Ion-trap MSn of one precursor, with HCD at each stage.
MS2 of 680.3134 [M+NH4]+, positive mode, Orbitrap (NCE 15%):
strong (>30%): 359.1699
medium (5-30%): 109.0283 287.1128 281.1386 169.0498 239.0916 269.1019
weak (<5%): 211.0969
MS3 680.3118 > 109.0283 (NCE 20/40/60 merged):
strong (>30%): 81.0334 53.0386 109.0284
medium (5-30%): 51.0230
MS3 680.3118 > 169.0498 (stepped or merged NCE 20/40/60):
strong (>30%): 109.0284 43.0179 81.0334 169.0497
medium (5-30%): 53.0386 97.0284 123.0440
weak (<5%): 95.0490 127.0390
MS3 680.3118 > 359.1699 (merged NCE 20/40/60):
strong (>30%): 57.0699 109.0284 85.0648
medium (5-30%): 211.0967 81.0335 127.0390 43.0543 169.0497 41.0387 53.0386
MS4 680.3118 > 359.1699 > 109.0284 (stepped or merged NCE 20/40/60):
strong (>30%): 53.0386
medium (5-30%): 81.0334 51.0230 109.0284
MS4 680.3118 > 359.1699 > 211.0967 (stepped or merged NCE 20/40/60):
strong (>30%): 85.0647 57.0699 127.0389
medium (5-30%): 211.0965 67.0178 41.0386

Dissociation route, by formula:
C30H50NO16+ -(C24H45NO14)-> C6H5O2+
C30H50NO16+ -(C22H41NO12)-> C8H9O4+
C30H50NO16+ -(C13H23NO8)-> C17H27O8+ -(C11H22O6)-> C6H5O2+
C30H50NO16+ -(C13H23NO8)-> C17H27O8+ -(C6H12O4)-> C11H15O4+
Question: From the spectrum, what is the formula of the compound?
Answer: C30H46O16
Question: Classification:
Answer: Lipids and lipid-like molecules > Saccharolipids
Question: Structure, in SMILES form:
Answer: CC(C)C(=O)OCC1OC(COC(=O)CC(C)C)(OC2OC(COC(C)=O)C(O)C(O)C2OC(=O)C(C)=CC)C(O)C1OC(C)=O
